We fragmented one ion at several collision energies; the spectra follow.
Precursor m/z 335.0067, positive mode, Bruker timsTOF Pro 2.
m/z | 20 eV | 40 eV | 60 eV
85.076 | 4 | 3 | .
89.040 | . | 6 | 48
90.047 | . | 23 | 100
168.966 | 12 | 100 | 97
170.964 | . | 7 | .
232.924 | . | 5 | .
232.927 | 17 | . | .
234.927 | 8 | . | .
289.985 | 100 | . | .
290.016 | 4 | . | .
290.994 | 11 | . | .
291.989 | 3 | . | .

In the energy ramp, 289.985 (C10H13BrNO2S+) starts as the base peak and 90.047 (C7H6+) ends as it.
What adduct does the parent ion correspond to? [M+H]+. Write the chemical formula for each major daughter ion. 290.994 C10H14BrNO2S+; 289.985 C10H13BrNO2S+; 232.927 C7H6BrO2S+; 168.966 C7H6Br+; 90.047 C7H6+; 89.040 C7H5+. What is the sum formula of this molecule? C11H15BrN2O3S. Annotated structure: CCN(CC(N)=O)S(=O)(=O)c1cc(C)cc(Br)c1.
